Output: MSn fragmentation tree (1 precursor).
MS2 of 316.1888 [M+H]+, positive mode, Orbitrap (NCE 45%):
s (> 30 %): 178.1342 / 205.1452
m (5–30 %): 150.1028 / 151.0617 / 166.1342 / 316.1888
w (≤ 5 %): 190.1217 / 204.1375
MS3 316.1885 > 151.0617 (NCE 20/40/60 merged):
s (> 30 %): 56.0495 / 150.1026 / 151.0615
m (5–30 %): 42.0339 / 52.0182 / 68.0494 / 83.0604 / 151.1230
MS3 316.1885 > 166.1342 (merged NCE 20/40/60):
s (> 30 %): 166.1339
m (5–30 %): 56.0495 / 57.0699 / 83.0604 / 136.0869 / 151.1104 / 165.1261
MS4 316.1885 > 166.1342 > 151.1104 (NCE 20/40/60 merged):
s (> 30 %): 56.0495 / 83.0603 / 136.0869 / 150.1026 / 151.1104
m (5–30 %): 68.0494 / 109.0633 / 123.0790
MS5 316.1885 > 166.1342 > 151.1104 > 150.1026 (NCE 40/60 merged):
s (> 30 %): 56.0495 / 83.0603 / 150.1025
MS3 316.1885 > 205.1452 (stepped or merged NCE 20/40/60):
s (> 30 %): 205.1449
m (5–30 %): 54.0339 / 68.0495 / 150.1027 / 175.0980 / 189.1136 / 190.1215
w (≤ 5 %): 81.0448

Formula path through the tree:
C15H22N7O+ -(C9H15N3)-> C6H7N4O+
C15H22N7O+ -(C6H6N4O)-> C9H16N3+ -(CH3)-> C8H13N3+ -(H)-> C8H12N3+
{"formula": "C15H21N7O", "smiles": "C1Cn2c(CN(C)c3ccnc(C(C)(C)C)n3)nnc2C(=O)N1"}
